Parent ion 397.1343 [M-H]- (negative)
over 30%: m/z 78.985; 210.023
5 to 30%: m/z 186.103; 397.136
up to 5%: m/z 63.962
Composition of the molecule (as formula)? C20H22N4O3S
Product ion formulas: 210.023 C9H8NO3S-, 186.103 C11H12N3-, 78.985 CH3O2S-, 63.962 O2S-
In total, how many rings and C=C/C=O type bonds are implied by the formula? 12
Please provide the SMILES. Cc1nn(C)c(NC(=O)Nc2ccc(CS(C)(=O)=O)cc2)c1-c1ccccc1
MS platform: Orbitrap ID-X
Collision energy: 15% (normalized)
